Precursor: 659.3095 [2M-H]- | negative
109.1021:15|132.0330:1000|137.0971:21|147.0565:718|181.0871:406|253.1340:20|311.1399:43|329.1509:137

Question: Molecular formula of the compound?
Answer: C18H22N2O4
Question: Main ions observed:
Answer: 181.0871 C10H13O3-; 147.0565 C8H7N2O-; 132.0330 C7H4N2O-
Question: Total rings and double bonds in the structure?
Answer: 9
Question: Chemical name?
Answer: 1-{[(5-cyano-2-methoxyphenyl)carbamoyl]methyl}cycloheptane-1-carboxylic acid
Question: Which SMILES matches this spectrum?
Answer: COc1ccc(C#N)cc1NC(=O)CC1(C(=O)O)CCCCCC1
Question: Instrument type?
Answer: Bruker timsTOF Pro 2
Question: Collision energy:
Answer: 60 eV
Question: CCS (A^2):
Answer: 255.2
